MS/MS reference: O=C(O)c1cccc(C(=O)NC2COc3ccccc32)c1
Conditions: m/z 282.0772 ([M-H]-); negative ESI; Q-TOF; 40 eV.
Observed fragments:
high, 30-100%: 119.0372,93.0347 [C6H5O-],118.0293 [C7H4NO-],117.0341 [C8H5O-],102.0357 [C7H4N-],238.0870 [C15H12NO2-] | mid, 5-30%: 107.0504 [C7H7O-],193.0656 [C14H9O-],120.0446 [C7H6NO-],144.0444 [C9H6NO-],119.0496 [C8H7O-],77.0418,211.0755,134.0626 [C8H8NO-] | low, 0-5%: 208.0798,132.0455 [C8H6NO-],133.0272,106.0426 [C7H6O-],212.0716
CCS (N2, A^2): 175.6
